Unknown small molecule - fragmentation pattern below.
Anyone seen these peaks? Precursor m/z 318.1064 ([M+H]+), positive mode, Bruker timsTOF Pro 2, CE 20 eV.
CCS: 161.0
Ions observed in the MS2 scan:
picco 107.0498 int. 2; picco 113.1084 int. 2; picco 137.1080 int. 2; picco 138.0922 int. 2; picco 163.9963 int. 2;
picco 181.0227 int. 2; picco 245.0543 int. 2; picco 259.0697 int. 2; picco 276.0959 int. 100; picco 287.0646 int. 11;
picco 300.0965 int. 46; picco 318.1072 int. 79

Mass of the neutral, [M+H]+ basis: 318.1064 - 1.0073 = 317.0991 Da
Of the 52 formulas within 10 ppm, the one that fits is C13H14F3N3O3 (+1.3 ppm, RDBE 7).
Product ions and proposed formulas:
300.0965 C13H13F3N3O2+, loss of water (H2O)
287.0646 C12H10F3N2O3+, loss of methylamine (CH5N)
276.0959 C11H13F3N3O2+, loss of C2H2O
The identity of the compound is CN1CC2CCC(CC1=O)N2C(=O)c1ncoc1C(F)(F)F, formula C13H14F3N3O3.
